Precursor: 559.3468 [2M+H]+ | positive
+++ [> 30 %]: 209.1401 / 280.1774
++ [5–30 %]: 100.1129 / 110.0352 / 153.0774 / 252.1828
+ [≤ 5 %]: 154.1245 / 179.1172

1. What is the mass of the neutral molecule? 279.1695
2. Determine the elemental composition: C13H21N5O2
3. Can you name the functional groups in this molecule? amide, lactam, piperazine
4. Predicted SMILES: CC(C)CN1CCN(C(=O)c2cnn(C)n2)C(C)C1=O
5. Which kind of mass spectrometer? Bruker timsTOF Pro 2
6. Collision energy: stepped 20/40/60 eV
7. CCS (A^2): 226.6
